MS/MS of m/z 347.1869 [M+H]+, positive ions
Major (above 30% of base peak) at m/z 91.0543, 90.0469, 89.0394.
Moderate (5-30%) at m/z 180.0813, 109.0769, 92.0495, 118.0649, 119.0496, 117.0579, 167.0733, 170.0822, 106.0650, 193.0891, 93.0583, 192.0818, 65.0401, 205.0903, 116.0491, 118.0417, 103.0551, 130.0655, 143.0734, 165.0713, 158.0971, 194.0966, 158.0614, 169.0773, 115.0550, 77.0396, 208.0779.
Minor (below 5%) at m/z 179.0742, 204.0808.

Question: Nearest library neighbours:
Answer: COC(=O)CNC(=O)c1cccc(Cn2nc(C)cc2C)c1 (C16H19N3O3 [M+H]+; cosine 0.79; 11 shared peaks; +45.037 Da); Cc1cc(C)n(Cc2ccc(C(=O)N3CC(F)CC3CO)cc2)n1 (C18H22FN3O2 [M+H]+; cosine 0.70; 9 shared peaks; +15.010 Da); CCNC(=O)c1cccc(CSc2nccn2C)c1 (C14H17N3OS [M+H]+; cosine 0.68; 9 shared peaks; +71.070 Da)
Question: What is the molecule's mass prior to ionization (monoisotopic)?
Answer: 346.1794
Question: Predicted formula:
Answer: C21H22N4O
Question: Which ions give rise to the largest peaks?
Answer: 119.0496 C8H7O+; 118.0649 C8H8N+; 117.0579 C8H7N+; 109.0769 C6H9N2+; 92.0495 C6H6N+; 91.0543 C7H7+; 90.0469 C7H6+; 89.0394 C7H5+
Question: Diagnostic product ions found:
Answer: 91.0543 = benzyl/tropylium
Question: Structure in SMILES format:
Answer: Cc1cc(C)n(Cc2cccc(C(=O)NC3CC3c3cccnc3)c2)n1
Question: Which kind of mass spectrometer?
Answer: Bruker timsTOF Pro 2
Question: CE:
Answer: 60 eV
Question: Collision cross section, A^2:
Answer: 178.3
